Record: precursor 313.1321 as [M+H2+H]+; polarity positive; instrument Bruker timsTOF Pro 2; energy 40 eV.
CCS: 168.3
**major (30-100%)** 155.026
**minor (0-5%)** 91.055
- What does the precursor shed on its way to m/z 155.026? C7H14N2O2
- Neutral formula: C15H19ClN2O3
- How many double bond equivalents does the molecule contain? 7
- Substructures: amide, lactam, benzene ring, aryl chloride
- Compound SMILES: CCOc1cc(Cl)ccc1C(=O)N1CCNC(=O)CC1C
- Name: 1-(4-chloro-2-ethoxybenzoyl)-7-methyl-1,4-diazepan-5-one
